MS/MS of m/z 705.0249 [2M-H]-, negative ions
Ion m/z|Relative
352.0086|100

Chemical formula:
C12H16ClNO5S2
What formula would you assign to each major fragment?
352.0086 C12H15ClNO5S2-
MS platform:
Bruker timsTOF Pro 2
Collision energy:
20 eV
CCS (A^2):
239.2
